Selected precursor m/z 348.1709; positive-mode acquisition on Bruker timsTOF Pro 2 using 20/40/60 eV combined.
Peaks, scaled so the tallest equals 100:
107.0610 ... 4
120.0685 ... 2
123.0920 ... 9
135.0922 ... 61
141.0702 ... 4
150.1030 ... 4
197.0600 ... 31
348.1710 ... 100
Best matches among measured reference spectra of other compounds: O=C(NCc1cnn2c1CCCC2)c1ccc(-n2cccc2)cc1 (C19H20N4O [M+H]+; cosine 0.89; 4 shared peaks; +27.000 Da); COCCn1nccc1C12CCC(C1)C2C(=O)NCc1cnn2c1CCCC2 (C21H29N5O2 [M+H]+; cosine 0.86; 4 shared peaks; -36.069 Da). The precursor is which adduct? [M+H]+. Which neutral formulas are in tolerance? C21H21N3O2 (+0.7 ppm), C14H21N9S (-1.3 ppm), C13H25N5O4S (+2.6 ppm), C10H27ClFN7OS (-9.8 ppm); 52 CHNOPSFCl formulas within 10 ppm. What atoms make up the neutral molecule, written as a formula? C21H21N3O2. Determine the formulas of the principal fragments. 197.0600 C13H9O2+; 141.0702 C11H9+; 135.0922 C8H11N2+; 123.0920 C7H11N2+; 107.0610 C6H7N2+. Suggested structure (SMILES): c1(Oc2ccccc2)ccccc1C(=O)NCc1cnc2n1CCCC2.
